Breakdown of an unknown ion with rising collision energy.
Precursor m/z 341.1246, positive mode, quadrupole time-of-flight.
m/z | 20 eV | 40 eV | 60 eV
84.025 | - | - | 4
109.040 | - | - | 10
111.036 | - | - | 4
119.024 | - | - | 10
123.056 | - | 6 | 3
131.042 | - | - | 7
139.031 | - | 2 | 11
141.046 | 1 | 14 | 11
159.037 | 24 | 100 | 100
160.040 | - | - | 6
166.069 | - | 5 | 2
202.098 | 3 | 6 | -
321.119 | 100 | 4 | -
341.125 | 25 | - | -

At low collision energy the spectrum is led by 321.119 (C15H18FN4OS+); at high energy, 159.037 (C6H5F2N2O+) takes over.
1. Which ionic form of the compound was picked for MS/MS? [M+H]+
2. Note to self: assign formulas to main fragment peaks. 321.119 C15H18FN4OS+, 159.037 C6H5F2N2O+, 141.046 C6H6FN2O+, 139.031 C6H4FN2O+, 119.024 C6H3N2O+, 109.040 C5H5N2O+
3. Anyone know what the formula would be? C15H18F2N4OS
4. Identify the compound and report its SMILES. Cc1cnc(C2CCN(C(=O)c3cnn(C)c3C(F)F)CC2)s1
